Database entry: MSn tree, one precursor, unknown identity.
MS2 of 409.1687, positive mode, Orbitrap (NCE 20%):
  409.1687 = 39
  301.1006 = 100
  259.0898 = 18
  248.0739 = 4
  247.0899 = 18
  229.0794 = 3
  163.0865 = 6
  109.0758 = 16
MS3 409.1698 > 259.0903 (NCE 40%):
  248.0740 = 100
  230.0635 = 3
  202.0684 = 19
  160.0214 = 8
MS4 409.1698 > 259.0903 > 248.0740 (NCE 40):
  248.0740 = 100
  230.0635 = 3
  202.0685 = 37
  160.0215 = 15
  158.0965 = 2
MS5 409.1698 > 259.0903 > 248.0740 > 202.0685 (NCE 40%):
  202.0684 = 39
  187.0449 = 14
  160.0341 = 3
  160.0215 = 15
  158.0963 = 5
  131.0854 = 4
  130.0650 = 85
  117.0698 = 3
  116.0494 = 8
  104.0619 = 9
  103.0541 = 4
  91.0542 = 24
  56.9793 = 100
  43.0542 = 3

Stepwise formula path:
C22H25N4O2S+ -(C8H10N2O)-> C14H15N2OS+
Precursor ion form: [M+H]+. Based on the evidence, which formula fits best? C22H24N4O2S. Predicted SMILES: c1(CNC(=O)CCNC(=O)c2csc(-c3ccc(C(C)C)cc3)n2)cccnc1.
